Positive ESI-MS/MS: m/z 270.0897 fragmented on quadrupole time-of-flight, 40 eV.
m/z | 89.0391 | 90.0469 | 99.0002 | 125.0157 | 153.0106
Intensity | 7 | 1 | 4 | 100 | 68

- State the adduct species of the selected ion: [M+H]+
- Candidate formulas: C12H8FN7 (-0.4 ppm), C13H16ClNO3 (+2.1 ppm), C10H17ClFNO4 (-2.2 ppm); 25 CHNOPSFCl formulas within 10 ppm
- Molecular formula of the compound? C13H16ClNO3
- Can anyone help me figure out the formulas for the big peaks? 153.0106 C8H6ClO+; 125.0157 C7H6Cl+; 89.0391 C7H5+
- SMILES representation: C(=O)(O)C(NC(=O)c1cccc(Cl)c1C)C(C)C
